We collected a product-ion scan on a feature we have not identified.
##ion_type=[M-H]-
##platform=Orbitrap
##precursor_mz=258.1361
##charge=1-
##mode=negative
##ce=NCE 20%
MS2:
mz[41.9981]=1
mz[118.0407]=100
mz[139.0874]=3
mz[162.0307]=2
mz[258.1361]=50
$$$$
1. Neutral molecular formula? C13H17N5O
2. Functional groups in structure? amide, secondary amine, piperidine, imidazole, pyrimidine
3. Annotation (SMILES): n1cc(C(=O)NC2CCCNC2C)cn2ccnc12
